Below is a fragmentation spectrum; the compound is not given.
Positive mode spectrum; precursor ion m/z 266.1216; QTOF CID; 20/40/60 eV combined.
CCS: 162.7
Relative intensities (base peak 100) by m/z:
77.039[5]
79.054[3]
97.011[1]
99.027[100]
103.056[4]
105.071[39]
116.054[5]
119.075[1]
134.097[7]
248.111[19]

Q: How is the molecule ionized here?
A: [M+H]+
Q: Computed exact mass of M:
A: 265.1136
Q: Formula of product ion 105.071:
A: C8H9+
Q: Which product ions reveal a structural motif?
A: 77.039 = phenyl
Q: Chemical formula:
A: C14H19NO2S
Q: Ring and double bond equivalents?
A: 6
Q: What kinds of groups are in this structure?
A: amide; alcohol; thioether; benzene ring
Q: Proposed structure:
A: Cc1ccc(CC(=O)NCC2(O)CCSC2)cc1
